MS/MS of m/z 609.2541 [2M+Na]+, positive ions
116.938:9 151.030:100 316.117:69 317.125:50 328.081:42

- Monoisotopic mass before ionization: 293.1310
- Anyone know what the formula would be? C13H19N5OS
- Precursor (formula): C26H38N10NaO2S2+
- Structure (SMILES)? CN(Cc1cscn1)C(=O)Nc1cnn(C(C)(C)C)c1
- Instrument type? Bruker timsTOF Pro 2
- CE: 60 eV
